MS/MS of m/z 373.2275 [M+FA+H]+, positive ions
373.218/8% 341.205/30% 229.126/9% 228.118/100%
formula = C16H30N4OS
precursor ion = C17H33N4O3S+
smiles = O(C)CCc1nsc(N(CCN2CCCCCC2)C(C)C)n1
instrument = Bruker timsTOF Pro 2
collision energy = 20 eV
ccs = 181.7
